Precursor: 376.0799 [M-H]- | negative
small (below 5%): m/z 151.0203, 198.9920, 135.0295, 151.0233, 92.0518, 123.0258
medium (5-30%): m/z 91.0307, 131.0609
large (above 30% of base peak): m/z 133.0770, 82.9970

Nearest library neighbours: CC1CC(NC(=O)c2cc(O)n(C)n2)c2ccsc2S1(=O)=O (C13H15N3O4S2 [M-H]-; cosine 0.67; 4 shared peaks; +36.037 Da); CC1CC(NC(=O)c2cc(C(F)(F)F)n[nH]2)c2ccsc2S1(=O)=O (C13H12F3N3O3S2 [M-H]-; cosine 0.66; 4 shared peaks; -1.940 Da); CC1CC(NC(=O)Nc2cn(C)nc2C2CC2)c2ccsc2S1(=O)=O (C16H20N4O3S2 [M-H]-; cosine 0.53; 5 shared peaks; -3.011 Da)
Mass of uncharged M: 377.0868
What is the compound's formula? C17H19N3O3S2
Write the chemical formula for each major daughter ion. 133.0770 C8H9N2-, 131.0609 C8H7N2-, 91.0307 C5H3N2-, 82.9970 C4H3S-
Which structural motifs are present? sulfone; urea; pyridine; thiophene
Give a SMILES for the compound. CC1CC(NC(=O)Nc2cccc(C3CC3)n2)c2ccsc2S1(=O)=O
Instrument: Bruker timsTOF Pro 2
CE: 60 eV
Collision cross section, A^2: 193.1
